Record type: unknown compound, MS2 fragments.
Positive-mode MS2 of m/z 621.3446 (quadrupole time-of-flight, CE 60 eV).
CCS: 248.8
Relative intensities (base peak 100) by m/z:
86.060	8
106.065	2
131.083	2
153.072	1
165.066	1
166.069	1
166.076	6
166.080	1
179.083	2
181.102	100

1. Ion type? [2M+H]+
2. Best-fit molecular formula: C19H22N2O2
3. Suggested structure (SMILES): CC(NC(=O)C1COCCN1)c1ccc(-c2ccccc2)cc1
